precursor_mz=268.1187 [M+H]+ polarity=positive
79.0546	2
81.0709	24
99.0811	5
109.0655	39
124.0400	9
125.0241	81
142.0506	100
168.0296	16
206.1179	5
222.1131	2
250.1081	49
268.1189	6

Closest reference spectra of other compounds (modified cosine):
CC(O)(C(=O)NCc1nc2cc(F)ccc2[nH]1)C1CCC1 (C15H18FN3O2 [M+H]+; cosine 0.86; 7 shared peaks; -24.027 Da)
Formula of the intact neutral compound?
C13H17NO5
Elucidated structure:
O=C(O)c1occc1CNC(=O)C1(O)CCCCC1
Which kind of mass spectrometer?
Bruker timsTOF Pro 2
Energy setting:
20 eV
Collision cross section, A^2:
158.8
